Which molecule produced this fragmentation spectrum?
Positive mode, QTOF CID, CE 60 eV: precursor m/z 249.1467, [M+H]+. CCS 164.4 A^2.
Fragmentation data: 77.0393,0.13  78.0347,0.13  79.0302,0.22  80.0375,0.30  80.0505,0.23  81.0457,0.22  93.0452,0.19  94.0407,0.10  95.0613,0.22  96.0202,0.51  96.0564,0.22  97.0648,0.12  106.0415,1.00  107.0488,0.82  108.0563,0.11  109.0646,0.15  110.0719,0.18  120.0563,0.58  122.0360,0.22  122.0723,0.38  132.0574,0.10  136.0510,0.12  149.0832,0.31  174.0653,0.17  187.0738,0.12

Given [M+H]+, one obtains M = 249.1467 - 1.0073 = 248.1394 Da.
The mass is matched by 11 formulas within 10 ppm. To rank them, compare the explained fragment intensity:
C11H16N6O +3.5 ppm, 98%
C15H20O3 -7.3 ppm, 55%
C8H17FN6O2 -1.1 ppm, 52%
C11H16N6O explains m/z 80.0375 as C4H4N2+, a fragment for which C15H20O3 has no subformula.
The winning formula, C11H16N6O, shows a +3.5 ppm deviation and RDBE 7.
Going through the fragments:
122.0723 C6H8N3+, loss of C5H9N3O
122.0360 C5H4N3O+, loss of C6H13N3
120.0563 C6H6N3+, loss of C5H11N3O
106.0415 C5H4N3+, loss of C6H13N3O
96.0564 C4H6N3+, loss of C7H11N3O
96.0202 C3H2N3O+, loss of C8H15N3
95.0613 C5H7N2+, loss of C6H10N4O
80.0505 C5H6N+, loss of C6H11N5O
80.0375 C4H4N2+, loss of C7H13N4O
Fragment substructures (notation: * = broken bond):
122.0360 *Cc1cc(NC(*)=O)[nH]n1
106.0415 *CCc1cc(N*)[nH]n1
96.0564 *Cc1cc(N*)[nH]n1
96.0202 *C(=O)c1c[nH]nn1
In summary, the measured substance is CC(C)CCc1cc(NC(=O)c2c[nH]nn2)[nH]n1, of composition C11H16N6O.
